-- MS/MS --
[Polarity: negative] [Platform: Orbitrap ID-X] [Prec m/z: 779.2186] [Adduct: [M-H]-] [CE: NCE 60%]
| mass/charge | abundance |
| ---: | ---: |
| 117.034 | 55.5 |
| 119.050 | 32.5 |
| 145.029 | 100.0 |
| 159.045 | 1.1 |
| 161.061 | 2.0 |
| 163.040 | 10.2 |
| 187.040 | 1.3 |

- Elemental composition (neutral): C39H40O17
- Top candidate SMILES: O=C(C=Cc1ccc(O)cc1)OCC1OC(OC2(CO)OC(CO)C(OC(=O)C=Cc3ccc(O)cc3)C2O)C(OC(=O)C=Cc2ccc(O)cc2)C(O)C1O
- Name: Myricadenin A
